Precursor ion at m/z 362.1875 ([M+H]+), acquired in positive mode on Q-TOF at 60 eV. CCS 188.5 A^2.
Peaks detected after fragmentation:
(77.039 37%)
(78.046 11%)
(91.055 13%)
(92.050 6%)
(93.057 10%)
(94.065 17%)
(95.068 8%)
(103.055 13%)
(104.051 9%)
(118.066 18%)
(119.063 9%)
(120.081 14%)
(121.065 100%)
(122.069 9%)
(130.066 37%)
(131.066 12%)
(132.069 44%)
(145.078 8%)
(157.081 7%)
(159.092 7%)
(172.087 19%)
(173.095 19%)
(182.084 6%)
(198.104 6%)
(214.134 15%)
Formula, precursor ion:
C22H24N3O2+
Annotate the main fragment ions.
214.134 C13H16N3+, 172.087 C10H10N3+, 130.066 C9H8N+, 121.065 C8H9O+, 120.081 C8H10N+, 118.066 C8H8N+, 91.055 C7H7+, 77.039 C6H5+
Substructure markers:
121.065 = methoxybenzyl; 91.055 = benzyl/tropylium; 77.039 = phenyl
What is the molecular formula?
C22H23N3O2
SMILES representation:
COc1ccc(CC(=O)Nc2c(C)c(C3CC3)nn2-c2ccccc2)cc1
What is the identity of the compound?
N-(3-cyclopropyl-4-methyl-1-phenyl-1H-pyrazol-5-yl)-2-(4-methoxyphenyl)acetamide
